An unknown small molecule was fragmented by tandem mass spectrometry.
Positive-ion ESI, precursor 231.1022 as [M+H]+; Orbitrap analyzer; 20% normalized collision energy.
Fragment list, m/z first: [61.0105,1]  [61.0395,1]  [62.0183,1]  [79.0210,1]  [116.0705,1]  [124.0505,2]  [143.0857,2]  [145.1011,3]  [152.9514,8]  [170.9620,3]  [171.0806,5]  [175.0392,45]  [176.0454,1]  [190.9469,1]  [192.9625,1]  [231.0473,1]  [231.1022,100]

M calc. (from [M+H]+): 231.1022 - 1.0073 = 230.0949 Da
We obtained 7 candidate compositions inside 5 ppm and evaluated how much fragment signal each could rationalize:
C7H14N6OS -0.2 ppm, 69%
C5H16FN4O3P +2.3 ppm, 72%
C14H14O3 +2.7 ppm, 74%
Fragment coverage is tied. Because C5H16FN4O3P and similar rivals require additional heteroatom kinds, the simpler C14H14O3 is chosen (+2.7 ppm; RDBE 8).
Consistent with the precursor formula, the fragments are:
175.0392 C10H7O3+, loss of butene (C4H8)
171.0806 C12H11O+, loss of C2H4O2
The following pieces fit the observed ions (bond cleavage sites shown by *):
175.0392 *Cc1cc2ccc(=O)oc2cc1O
The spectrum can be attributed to Demethylsuberosin, C14H14O3, CC(C)=CCc1cc2ccc(=O)oc2cc1O.
Compound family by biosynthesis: Shikimates and Phenylpropanoids; Coumarins; Simple coumarins
